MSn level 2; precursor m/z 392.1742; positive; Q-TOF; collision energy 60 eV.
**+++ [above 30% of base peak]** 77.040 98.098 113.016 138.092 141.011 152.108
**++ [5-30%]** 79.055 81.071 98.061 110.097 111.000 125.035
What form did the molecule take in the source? [M+H]+
Which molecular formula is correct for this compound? C20H26ClN3O3
Proposed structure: CC(C)c1noc(CCC(=O)N2CCCC(COc3ccccc3Cl)C2)n1
Substance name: 1-{3-[(2-chlorophenoxy)methyl]piperidin-1-yl}-3-[3-(propan-2-yl)-1,2,4-oxadiazol-5-yl]propan-1-one
